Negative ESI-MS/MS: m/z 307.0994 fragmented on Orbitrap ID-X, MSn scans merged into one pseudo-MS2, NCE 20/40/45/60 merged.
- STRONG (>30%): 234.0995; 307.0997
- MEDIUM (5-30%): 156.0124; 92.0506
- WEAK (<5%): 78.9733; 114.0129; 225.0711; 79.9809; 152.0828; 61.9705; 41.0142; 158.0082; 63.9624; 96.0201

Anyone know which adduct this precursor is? [M-H]-. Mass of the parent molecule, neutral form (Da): 308.1055. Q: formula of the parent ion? C12H15N6O2S-. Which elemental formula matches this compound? C12H16N6O2S. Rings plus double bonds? 8. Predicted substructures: amide. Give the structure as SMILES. Cc1nnc(NC(=O)Cn2nc3n(c2=O)CCCCC3)s1.
